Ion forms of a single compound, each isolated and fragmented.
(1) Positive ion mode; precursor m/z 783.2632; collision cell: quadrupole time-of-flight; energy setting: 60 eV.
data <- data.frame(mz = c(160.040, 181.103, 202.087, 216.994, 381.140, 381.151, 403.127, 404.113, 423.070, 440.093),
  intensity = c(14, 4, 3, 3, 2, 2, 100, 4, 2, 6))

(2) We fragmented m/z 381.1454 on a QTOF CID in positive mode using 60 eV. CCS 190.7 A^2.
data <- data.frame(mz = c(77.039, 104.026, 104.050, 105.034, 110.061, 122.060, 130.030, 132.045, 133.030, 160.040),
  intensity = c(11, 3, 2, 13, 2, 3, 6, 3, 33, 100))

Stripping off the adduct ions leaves 380.1370 from 783.2632 as [2M+Na]+, 380.1381 from 381.1454 as [M+H]+.
Suggest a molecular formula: C21H20N2O5. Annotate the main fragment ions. from the [2M+Na]+ precursor, 403.127 C21H20N2NaO5+, 160.040 C9H6NO2+. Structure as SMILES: O=C(CN1C(=O)c2ccccc2C1=O)Nc1cccc(OCC2CCCO2)c1.
